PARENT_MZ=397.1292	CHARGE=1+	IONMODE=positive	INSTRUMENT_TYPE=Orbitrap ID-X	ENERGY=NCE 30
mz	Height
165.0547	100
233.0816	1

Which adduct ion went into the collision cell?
[M+H]+
Candidate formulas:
C14H18FN8O3P (-1.1 ppm), C17H17N8O2P (+1.8 ppm), C22H20O7 (+2.6 ppm); 85 CHNOPSFCl formulas within 5 ppm
Which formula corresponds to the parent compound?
C22H20O7
Ion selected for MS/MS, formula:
C22H21O7+
Assigned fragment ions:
165.0547 C9H9O3+
Natural-product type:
Polyketides > Chromanes
Compound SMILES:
CC=CC1=CC2=CC(=O)C(C)(OC(=O)c3c(C)cc(O)cc3OC)C(=O)C2=CO1
State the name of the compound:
[7-methyl-6,8-dioxo-3-[(E)-prop-1-enyl]isochromen-7-yl] 4-hydroxy-2-methoxy-6-methylbenzoate
Primary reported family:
Trichocomaceae
